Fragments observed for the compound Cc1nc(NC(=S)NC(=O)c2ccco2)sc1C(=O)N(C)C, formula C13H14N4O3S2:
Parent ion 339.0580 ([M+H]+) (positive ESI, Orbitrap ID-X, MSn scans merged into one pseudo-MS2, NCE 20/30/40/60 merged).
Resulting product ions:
mz,intensity,Ion
70.9949,0.055,
72.0443,0.322,C3H6NO+
84.9854,0.054,C2HN2S+
95.9901,0.085,C4H2NS+
101.9466,0.409,
154.9730,0.218,C5H3N2S2+
182.9681,0.385,C6H3N2OS2+
228.0260,1.000,C8H10N3OS2+
